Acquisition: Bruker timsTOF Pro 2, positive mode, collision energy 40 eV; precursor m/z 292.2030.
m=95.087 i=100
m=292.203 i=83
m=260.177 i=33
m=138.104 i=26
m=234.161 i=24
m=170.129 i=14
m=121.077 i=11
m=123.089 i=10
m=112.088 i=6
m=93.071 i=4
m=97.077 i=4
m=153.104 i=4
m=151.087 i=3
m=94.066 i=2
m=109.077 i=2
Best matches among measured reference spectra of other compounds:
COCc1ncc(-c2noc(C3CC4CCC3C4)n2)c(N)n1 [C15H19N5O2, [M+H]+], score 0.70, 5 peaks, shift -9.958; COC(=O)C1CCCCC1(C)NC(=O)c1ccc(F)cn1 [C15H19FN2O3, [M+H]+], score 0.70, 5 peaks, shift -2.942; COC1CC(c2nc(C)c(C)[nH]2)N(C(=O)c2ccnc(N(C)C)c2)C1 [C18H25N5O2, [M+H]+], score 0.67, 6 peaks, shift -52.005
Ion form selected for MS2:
[M+H]+
Possible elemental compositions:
C14H30NO3P (-2.1 ppm), C15H30ClNO2 (-2.7 ppm), C16H25N3O2 (+3.6 ppm), C9H22FN9O (+8.9 ppm); 9 CHNOPSFCl formulas within 10 ppm
Chemical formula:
C16H25N3O2
Name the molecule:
N-[1-(2-methoxyethyl)-3,5-dimethyl-1H-pyrazol-4-yl]bicyclo[2.2.1]heptane-2-carboxamide
SMILES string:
COCCn1nc(C)c(NC(=O)C2CC3CCC2C3)c1C
